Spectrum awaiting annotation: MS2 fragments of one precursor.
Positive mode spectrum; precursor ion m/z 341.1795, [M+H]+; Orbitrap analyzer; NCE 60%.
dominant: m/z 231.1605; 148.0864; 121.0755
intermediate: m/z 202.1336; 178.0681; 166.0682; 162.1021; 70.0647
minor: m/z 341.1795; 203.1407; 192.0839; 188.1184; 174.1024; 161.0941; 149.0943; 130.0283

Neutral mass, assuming [M+H]+: 341.1795 - 1.0073 = 340.1722 Da.
Within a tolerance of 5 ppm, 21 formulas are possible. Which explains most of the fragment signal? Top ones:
C19H24N4S +0.2 ppm, 99%
C16H25FN4OS -3.2 ppm, 100%
C16H22F2N4O2 +3.4 ppm, 93%
Parsimony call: C19H24N4S (+0.2 ppm, RDBE 10) beats C16H25FN4OS, which covers the fragments equally but needs more heteroatom kinds.
Key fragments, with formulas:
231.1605 C13H19N4+, loss of C6H6S
202.1336 C12H16N3+, loss of C7H9NS
178.0681 C10H12NS+, loss of C9H13N3
174.1024 C10H12N3+, loss of C9H13NS
166.0682 C9H12NS+, loss of C10H13N3
162.1021 C9H12N3+, loss of C10H13NS
148.0864 C8H10N3+, loss of C11H15NS
121.0755 C7H9N2+, loss of C12H16N2S
70.0647 C4H8N+, loss of C15H17N3S
The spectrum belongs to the C19H24N4S compound c1nc(C2CC2)cc(N2CCC(N3CCc4sccc4C3)CC2)n1.
